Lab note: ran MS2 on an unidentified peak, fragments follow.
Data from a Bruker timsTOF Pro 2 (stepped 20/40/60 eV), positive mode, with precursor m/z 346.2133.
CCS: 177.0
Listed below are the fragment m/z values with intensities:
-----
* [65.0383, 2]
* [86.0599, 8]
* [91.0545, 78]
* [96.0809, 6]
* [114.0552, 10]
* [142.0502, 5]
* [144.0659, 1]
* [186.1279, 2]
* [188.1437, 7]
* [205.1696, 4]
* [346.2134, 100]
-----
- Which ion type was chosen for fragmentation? [M+H]+
- Any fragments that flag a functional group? 91.0545 = benzyl/tropylium
- Elemental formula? C19H27N3O3
- Identity: N-[1-(1-benzylpyrrolidin-3-yl)ethyl]-2-(3-oxomorpholin-4-yl)acetamide
- Elucidated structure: CC(NC(=O)CN1CCOCC1=O)C1CCN(Cc2ccccc2)C1
